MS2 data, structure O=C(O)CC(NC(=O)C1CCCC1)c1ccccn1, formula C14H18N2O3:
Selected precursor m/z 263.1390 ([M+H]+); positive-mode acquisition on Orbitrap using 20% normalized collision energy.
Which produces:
High, over 30% at m/z 132.044, 167.082, 245.129, 263.139.
Mid, 5 to 30% at m/z 69.070, 97.065, 107.060, 149.071, 150.055.
Low, up to 5% at m/z 199.123.
